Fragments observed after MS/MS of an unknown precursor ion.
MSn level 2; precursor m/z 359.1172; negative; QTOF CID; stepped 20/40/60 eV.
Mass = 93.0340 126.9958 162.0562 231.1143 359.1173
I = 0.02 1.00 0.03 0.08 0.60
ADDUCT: [M-H]-
FORMULA: C19H21ClN2O3
SMILES: O=C(c1ccccc1O)N1CCN(CCOc2ccc(Cl)cc2)CC1
